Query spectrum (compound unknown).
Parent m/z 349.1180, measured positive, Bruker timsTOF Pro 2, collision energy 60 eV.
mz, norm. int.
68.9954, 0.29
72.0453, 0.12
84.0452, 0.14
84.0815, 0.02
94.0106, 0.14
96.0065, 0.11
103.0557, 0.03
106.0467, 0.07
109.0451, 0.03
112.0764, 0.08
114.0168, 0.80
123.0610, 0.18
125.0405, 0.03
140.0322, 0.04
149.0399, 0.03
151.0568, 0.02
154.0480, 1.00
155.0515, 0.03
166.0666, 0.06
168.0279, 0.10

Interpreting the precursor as [M+H]+ gives M = 349.1180 - 1.0073, i.e. 348.1107 Da.
Of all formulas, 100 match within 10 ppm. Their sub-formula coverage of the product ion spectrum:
C10H14F2N8O4 +0.3 ppm, 100%
C11H18FN6O4P -1.1 ppm, 100%
C15H16F4N2O3 +2.9 ppm, 100%
C13H13FN8O3 +3.6 ppm, 100%
The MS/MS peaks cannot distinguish C15H16F4N2O3 from C10H14F2N8O4. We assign C15H16F4N2O3 (+2.9 ppm error, RDBE 7).
Given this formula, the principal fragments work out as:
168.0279 C5H5F3NO2+, loss of C10H12FNO
154.0480 C5H7F3NO+, loss of C10H10FNO2
123.0610 C8H8F+, loss of C7H9F3N2O3
114.0168 C2H3F3NO+, loss of C13H14FNO2
96.0065 C2HF3N+, loss of C13H16FNO3
94.0106 C2H2F2NO+, loss of C13H15F2NO2
84.0452 C4H6NO+, loss of C11H11F4NO2
72.0453 C3H6NO+, loss of C12H11F4NO2
68.9954 CF3+, loss of C14H17FN2O3
Assign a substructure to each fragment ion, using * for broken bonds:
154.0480 *C(C)(C)NC(=O)C(F)(F)F
114.0168 *NC(=O)C(F)(F)F
68.9954 *C(F)(F)F
Compound: 2,2,2-trifluoro-N-[1-(6-fluoro-2,3,4,5-tetrahydro-1,4-benzoxazepin-4-yl)-2-methyl-1-oxopropan-2-yl]acetamide. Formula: C15H16F4N2O3. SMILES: c12cccc(F)c1CN(C(=O)C(C)(C)NC(=O)C(F)(F)F)CCO2.
